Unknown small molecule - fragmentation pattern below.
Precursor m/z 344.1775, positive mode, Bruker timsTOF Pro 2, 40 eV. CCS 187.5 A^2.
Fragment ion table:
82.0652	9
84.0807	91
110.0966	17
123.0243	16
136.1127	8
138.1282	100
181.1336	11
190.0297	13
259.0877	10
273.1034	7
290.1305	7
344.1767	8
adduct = [M+H]+
neutral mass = 343.1696
precursor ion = C19H23FN3O2+
fragments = 190.0297 C10H5FNO2+; 181.1336 C10H17N2O+; 138.1282 C9H16N+; 110.0966 C7H12N+; 84.0807 C5H10N+
diagnostic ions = 84.0807 = tetrahydropyridinium (piperidine type)
formula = C19H22FN3O2
rdbe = 10
groups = amide; tertiary amine; benzene ring; piperidine; aryl fluoride
smiles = O=C(NC1CCN(CC2CC2)CC1)c1cc(-c2ccc(F)cc2)on1
name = N-[1-(cyclopropylmethyl)piperidin-4-yl]-5-(4-fluorophenyl)-1,2-oxazole-3-carboxamide
